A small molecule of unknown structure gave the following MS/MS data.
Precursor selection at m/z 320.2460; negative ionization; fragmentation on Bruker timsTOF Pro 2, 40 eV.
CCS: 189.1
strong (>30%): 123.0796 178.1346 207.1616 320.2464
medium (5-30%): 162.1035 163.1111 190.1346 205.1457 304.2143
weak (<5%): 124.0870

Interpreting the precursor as [M-H]- gives M = 320.2460 + 1.0073, i.e. 321.2533 Da.
Within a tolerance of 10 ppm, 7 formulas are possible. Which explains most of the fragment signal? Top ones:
C17H31N5O +1.3 ppm, 100%
C14H32FN5O2 -2.3 ppm, 5%
C15H36N3O2P -3.9 ppm, 36%
C16H36ClN3O -4.4 ppm, 36%
C16H35NO5 +5.5 ppm, 36%
C17H31N5O accounts for m/z 124.0870 as C6H10N3-, something the runner-up C16H35NO5 cannot do.
Fragment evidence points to C17H31N5O; deviation +1.3 ppm, 5 rings plus double bonds.
Main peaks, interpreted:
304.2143 C16H26N5O-, loss of CH4
207.1616 C11H19N4-, loss of C6H11NO
205.1457 C11H17N4-, loss of C6H13NO
190.1346 C11H16N3-, loss of C6H14N2O
178.1346 C10H16N3-, loss of C7H14N2O
162.1035 C9H12N3-, loss of C8H18N2O
124.0870 C6H10N3-, loss of C11H20N2O
The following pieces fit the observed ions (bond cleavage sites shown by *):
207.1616 *N1CCC(Cc2n[nH]c(C(C)C)n2)CC1
205.1457 *N1CCC(Cc2n[nH]c(C(C)C)n2)CC1
190.1346 *CCC(CC*)Cc1n[nH]c(C(C)C)n1
124.0870 *Cc1n[nH]c(C(C)C)n1
Candidate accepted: n1c(CC2CCN(C(=O)N(CC)C(C)C)CC2)n[nH]c1C(C)C, C17H31N5O.
